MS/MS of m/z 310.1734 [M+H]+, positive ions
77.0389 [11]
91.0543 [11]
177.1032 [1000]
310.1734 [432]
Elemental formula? C16H21F2N3O
Precursor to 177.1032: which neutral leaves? C6H9F2N
Structure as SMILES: O=C(c1cc(C2CCCCC2)n[nH]1)N1CC2CC2(C(F)F)C1
MS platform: Bruker timsTOF Pro 2
Collision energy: 20/40/60 eV combined
Collision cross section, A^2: 175.6
